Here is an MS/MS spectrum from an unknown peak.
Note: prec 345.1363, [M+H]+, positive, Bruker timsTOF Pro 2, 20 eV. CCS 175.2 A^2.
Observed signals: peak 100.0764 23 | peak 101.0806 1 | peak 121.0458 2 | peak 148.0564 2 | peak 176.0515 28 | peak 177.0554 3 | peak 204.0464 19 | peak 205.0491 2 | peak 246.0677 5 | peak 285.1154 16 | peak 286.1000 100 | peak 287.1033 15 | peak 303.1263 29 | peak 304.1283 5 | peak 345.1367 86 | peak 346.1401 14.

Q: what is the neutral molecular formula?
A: C17H17FN4O3
Q: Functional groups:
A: amide; benzene ring; aryl fluoride
Q: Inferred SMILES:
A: CC(=O)NC(C)(C)c1noc(Cc2coc(-c3ccc(F)cc3)n2)n1
